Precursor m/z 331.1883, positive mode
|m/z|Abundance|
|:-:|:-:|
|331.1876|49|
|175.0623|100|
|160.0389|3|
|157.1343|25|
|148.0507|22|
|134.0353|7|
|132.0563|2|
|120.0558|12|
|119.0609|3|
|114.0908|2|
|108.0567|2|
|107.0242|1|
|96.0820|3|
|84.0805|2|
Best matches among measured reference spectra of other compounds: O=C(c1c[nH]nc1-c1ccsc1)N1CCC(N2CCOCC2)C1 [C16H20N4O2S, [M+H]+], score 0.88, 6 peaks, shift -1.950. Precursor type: [M+H]+. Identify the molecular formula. C16H22N6O2. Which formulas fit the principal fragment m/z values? 175.0623 C8H7N4O+; 157.1343 C8H17N2O+; 148.0507 C7H6N3O+. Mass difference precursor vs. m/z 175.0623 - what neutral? C8H16N2O. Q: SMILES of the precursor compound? CN1CCC2OCCN(C(=O)c3c[nH]nc3-c3cnn(C)c3)C2C1. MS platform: Bruker timsTOF Pro 2. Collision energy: stepped 20/40/60 eV. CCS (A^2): 183.3.
